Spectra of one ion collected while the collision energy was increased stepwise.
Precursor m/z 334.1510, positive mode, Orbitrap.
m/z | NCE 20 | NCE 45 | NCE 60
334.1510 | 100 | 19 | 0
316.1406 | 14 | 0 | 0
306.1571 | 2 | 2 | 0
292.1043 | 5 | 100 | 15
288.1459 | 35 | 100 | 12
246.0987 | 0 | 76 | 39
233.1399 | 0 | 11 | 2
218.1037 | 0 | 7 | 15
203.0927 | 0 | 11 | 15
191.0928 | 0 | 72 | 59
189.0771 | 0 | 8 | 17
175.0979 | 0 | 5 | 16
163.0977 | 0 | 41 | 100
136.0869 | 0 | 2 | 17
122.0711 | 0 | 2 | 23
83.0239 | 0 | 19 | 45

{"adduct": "[M+H]+", "fragments": "316.1406 C15H18N5O3+; 292.1043 C12H14N5O4+; 288.1459 C14H18N5O2+; 246.0987 C11H12N5O2+; 218.1037 C10H12N5O+", "formula": "C15H19N5O4", "smiles": "c12nc3c(c(=O)n(CC(=O)O)c(=O)n3C)n1c(C)c(C)n2C(C)C", "name": "2-(8-isopropyl-1,6,7-trimethyl-2,4-dioxo-1,2,4,8-tetrahydro-3H-imidazo[2,1-f]purin-3-yl)acetic acid"}
